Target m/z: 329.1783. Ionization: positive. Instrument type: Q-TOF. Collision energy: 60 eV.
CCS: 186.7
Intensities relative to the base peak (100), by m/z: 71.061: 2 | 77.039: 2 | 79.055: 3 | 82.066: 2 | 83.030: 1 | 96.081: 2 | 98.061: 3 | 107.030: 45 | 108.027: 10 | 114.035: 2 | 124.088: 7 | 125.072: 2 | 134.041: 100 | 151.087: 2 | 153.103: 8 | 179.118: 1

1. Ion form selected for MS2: [M+H]+
2. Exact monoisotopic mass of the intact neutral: 328.1699
3. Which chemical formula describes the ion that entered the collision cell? C18H22FN4O+
4. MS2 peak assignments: 153.103 C8H13N2O+; 134.041 C8H5FN+; 107.030 C7H4F+
5. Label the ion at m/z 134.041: C8H5FN+
6. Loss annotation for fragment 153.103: C10H9FN2
7. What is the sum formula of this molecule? C18H21FN4O
8. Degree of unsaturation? 10
9. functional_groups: tertiary amine, nitrile, benzene ring, piperidine, aryl fluoride
10. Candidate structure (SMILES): CCc1nnc(C2CCCN(Cc3ccc(C#N)c(F)c3)C2C)o1
